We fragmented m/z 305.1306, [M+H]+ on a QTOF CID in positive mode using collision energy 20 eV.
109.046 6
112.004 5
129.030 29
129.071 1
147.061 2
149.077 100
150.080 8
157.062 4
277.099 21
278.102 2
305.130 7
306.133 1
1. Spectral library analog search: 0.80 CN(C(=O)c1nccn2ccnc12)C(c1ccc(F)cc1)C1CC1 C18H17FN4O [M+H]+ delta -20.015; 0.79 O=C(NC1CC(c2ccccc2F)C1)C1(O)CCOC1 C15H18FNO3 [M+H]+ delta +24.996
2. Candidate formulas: C18H21ClO2 (+1.0 ppm), C16H17FN2O3 (+3.3 ppm), C7H22FN6O2PS (-4.4 ppm); 45 CHNOPSFCl formulas within 10 ppm
3. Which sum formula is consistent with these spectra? C16H17FN2O3
4. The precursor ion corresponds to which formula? C16H18FN2O3+
5. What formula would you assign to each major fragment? 277.099 C14H14FN2O3+, 157.062 C6H9N2O3+, 149.077 C10H10F+, 129.030 C4H5N2O3+, 112.004 C4H2NO3+, 109.046 C7H6F+
6. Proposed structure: CCOc1nc(C(=O)NC2CC(c3cccc(F)c3)C2)co1
